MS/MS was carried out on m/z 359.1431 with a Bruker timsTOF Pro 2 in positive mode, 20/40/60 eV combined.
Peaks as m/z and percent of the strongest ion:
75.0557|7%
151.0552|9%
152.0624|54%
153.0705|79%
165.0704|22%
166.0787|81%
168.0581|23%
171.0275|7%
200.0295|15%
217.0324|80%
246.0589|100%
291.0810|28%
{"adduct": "[M+H]+", "precursor_ion": "C19H23N2O3S+", "fragments": "291.0810 C14H15N2O3S+; 246.0589 C13H12NO2S+; 217.0324 C12H9O2S+; 200.0295 C12H8OS+; 153.0705 C12H9+; 152.0624 C12H8+; 151.0552 C12H7+; 75.0557 C2H7N2O+", "formula": "C19H22N2O3S", "rdbe": "10", "smiles": "NC(=O)CN(C1CCCC1)S(=O)(=O)c1ccccc1-c1ccccc1"}
